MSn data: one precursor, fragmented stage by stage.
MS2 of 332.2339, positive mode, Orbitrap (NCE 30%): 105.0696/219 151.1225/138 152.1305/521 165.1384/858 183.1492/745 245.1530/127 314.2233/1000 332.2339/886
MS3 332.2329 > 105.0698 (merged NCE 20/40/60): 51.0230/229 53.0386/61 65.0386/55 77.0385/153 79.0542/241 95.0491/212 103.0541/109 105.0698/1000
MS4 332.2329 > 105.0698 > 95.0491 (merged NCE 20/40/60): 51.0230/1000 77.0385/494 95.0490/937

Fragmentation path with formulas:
C19H30N3O2+ -(C11H21N3O2)-> C8H9+
1. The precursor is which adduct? [M+H]+
2. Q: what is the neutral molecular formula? C19H29N3O2
3. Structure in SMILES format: Cc1ccc(CNC(=O)CN2CCN(CC(O)C3CC3)CC2)cc1
